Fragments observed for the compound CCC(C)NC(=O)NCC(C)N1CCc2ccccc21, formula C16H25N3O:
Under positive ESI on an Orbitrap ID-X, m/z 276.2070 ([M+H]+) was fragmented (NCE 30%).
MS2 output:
58.065 26 C3H8N+
101.071 13 C4H9N2O+
146.097 7 C10H12N+
157.134 100 C8H17N2O+
160.112 31 C11H14N+
177.139 8 C11H17N2+
203.118 26 C12H15N2O+
